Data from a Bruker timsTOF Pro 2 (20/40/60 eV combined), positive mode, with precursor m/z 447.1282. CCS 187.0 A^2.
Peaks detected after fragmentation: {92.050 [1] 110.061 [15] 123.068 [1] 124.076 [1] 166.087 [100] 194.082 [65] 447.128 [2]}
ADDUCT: [M+H]+
FORMULA: C22H27BrN2O3
GROUPS: amide, alcohol, benzene ring, pyridine, piperidine, aryl bromide
SMILES: Cc1ccn(CC(C)(O)C(=O)N2CCC(C)(c3ccc(Br)cc3)CC2)c(=O)c1
